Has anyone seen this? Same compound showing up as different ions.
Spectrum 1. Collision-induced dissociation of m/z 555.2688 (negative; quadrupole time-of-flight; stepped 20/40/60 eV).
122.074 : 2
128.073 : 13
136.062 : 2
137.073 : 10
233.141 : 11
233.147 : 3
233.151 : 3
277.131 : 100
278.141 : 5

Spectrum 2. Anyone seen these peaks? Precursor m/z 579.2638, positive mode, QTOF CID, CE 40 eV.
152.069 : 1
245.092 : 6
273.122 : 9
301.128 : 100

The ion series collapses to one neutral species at 278.1380 from 555.2688 as [2M-H]-, 278.1373 from 579.2638 as [2M+Na]+.
formula: C13H18N4O3
fragments: from the [2M-H]- precursor, 277.131 C13H17N4O3-, 233.141 C12H17N4O-, 128.073 C6H10NO2-
name: 1-[2-(4-cyclopropyl-1H-1,2,3-triazol-1-yl)acetyl]piperidine-3-carboxylic acid
smiles: O=C(O)C1CCCN(C(=O)Cn2cc(C3CC3)nn2)C1
